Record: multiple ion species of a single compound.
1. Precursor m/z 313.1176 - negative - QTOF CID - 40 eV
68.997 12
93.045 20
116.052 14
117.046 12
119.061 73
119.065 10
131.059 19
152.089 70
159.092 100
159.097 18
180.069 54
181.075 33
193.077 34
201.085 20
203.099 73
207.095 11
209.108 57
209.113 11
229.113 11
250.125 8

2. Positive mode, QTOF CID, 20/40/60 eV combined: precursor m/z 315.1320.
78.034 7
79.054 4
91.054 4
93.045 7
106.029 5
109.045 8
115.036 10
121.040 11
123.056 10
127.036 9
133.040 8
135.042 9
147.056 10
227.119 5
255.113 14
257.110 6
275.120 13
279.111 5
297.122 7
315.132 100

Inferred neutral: 314.1249 from 313.1176 as [M-H]-, 314.1247 from 315.1320 as [M+H]+
Question: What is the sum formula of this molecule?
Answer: C15H17F3N2O2
Question: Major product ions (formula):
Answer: from the [M-H]- precursor, 250.125 C14H16F2N2-; 181.075 C12H9N2-; 159.097 C9H13F2-; 131.059 C8H7N2-; 93.045 C5H5N2-
Question: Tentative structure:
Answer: O=C(O)c1cccnc1N1CCC(C(F)(F)F)C2(CCC2)C1
